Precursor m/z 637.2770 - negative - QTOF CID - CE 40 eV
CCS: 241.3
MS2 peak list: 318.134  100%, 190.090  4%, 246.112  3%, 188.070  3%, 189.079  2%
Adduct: [2M-H]-
Formula: C17H21NO5
Fragments: 318.134 C17H20NO5-, 246.112 C14H16NO3-
Smiles: C1CCN(C(=O)c2cccc(OCC3CCCO3)c2)C1C(=O)O
